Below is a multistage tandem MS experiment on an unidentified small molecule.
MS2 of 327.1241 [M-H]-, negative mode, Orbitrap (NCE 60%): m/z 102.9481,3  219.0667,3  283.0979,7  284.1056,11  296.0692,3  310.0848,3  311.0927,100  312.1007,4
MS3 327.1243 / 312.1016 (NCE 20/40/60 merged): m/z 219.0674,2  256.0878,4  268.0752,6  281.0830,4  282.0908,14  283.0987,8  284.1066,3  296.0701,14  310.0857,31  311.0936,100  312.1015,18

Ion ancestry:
C20H15N4O-, minus CH3 gives C19H12N4O-
Give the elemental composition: C20H16N4O
Canonical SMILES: COc1cccc(Nc2cc(C)c(C#N)c3nc4ccccc4n23)c1
